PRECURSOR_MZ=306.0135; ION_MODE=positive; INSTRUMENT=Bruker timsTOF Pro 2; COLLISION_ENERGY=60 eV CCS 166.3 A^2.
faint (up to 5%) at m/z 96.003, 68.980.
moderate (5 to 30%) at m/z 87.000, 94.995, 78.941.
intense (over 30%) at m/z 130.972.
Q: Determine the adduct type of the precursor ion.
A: [M+H]+
Q: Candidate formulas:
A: C10H9ClF5NS (-0.7 ppm), C10H12ClN3O2S2 (+0.9 ppm), C15H9ClFNOS (-5.0 ppm); 62 CHNOPSFCl formulas within 10 ppm
Q: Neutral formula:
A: C10H12ClN3O2S2
Q: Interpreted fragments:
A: 130.972 C5H4ClS+, 94.995 C5H3S+
Q: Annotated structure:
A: CN(C)S(=O)(=O)c1cnn(Cc2ccc(Cl)s2)c1
